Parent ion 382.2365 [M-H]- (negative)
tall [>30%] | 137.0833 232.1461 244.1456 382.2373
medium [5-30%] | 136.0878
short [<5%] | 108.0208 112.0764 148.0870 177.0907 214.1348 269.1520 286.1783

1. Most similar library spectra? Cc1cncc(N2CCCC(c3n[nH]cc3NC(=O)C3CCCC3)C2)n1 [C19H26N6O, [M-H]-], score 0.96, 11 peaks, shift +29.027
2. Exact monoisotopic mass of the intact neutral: 383.2434
3. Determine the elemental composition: C20H29N7O
4. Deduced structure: CN(C)c1nccc(N2CCCC(c3n[nH]cc3NC(=O)C3CCCC3)C2)n1
5. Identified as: N-(3-{1-[2-(dimethylamino)pyrimidin-4-yl]piperidin-3-yl}-1H-pyrazol-4-yl)cyclopentanecarboxamide
6. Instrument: Bruker timsTOF Pro 2
7. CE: 40 eV
8. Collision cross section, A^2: 203.3
